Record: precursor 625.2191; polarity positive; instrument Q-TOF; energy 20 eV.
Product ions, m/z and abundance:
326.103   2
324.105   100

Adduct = [2M+Na]+
Neutral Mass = 301.1148
Formula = C14H20FNO3S
